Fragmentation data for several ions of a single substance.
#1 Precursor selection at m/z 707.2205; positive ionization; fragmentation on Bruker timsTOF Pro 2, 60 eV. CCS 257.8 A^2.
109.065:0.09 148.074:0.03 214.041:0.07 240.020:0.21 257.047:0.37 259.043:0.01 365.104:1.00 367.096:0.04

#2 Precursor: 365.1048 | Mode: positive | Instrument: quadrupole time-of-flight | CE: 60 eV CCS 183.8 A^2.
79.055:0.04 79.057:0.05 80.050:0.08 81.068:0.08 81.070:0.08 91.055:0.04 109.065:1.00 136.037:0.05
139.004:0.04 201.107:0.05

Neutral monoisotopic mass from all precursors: 342.1156 from 707.2205 as [2M+Na]+; 342.1156 from 365.1048 as [M+Na]+.
{"formula": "C17H18N4O2S", "fragments": "from the [M+Na]+ precursor, 109.065 C7H9O+; 91.055 C7H7+; 81.070 C6H9+; 80.050 C5H6N+; 79.055 C6H7+", "smiles": "c1(C)ccc(C(C)NC(=O)NCc2nnc(-c3ccccc3)s2)o1"}
